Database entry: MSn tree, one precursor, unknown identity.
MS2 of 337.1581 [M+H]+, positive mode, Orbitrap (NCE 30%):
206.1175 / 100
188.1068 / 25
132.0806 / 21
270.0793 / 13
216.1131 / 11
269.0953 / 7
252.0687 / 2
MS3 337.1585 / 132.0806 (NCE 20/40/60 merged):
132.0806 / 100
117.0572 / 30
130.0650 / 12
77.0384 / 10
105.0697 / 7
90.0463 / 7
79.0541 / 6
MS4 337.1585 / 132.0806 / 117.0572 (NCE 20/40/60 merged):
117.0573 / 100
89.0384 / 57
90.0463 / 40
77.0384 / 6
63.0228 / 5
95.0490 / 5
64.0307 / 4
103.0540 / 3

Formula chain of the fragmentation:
C17H25N2O3S+, minus C8H15NO3S gives C9H10N+, minus CH3 gives C8H7N+
formula	C17H24N2O3S
smiles	C(C)C(=O)N1CCc2cc(C)c(S(=O)(=O)NC3CCCC3)cc21
name	N-CYCLOPENTYL-5-METHYL-1-PROPANOYL-2,3-DIHYDRO-1H-INDOLE-6-SULFONAMIDE
